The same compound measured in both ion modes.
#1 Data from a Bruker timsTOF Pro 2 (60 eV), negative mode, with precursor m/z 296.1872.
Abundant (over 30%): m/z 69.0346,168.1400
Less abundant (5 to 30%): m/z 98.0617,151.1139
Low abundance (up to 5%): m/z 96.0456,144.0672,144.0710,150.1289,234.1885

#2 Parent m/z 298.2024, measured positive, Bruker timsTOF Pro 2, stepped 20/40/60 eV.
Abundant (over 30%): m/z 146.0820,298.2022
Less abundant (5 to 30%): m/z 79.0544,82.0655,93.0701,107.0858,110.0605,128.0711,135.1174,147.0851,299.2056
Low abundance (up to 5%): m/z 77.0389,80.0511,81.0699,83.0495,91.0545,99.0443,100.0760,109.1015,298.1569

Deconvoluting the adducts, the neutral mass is 297.1945 from 296.1872 as [M-H]-, 297.1951 from 298.2024 as [M+H]+.
1. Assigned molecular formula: C16H27NO4
2. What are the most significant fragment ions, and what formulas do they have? from the [M-H]- precursor, 168.1400 C10H18NO-, 151.1139 C10H15O-, 98.0617 C5H8NO-, 69.0346 C4H5O-
3. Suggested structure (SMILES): O=C(CCCC1CCCCC1)N1CCC(O)(C(=O)O)CC1
